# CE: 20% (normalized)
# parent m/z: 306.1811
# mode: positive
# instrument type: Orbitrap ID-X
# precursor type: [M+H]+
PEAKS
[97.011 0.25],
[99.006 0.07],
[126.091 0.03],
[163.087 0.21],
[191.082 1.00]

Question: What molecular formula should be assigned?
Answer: C16H23N3O3
Question: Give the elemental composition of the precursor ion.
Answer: C16H24N3O3+
Question: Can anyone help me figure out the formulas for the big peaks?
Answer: 191.082 C10H11N2O2+; 163.087 C9H11N2O+
Question: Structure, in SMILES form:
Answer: CC(C(=O)NCC1CCOCC1)n1nc2c(cc1=O)CCC2
